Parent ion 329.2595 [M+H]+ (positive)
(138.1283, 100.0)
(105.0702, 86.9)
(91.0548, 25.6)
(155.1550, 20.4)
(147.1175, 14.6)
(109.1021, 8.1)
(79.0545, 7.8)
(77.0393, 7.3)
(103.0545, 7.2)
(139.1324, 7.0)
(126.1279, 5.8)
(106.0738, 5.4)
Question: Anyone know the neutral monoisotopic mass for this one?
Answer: 328.2515
Question: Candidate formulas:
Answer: C21H32N2O (+2.3 ppm), C19H37O2P (-2.7 ppm), C14H29FN8 (+7.0 ppm), C18H36N2OS (-8.0 ppm); 8 CHNOPSFCl formulas within 10 ppm
Question: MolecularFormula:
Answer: C21H32N2O
Question: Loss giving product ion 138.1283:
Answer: C12H17NO
Question: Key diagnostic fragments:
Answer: 91.0548 = benzyl/tropylium, 77.0393 = phenyl
Question: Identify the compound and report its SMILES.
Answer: CC(C)Cc1ccc(CC(=O)N2CCC(C3CCNC3)CC2)cc1
Question: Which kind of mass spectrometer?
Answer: Bruker timsTOF Pro 2
Question: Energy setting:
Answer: 60 eV
Question: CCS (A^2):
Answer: 180.6
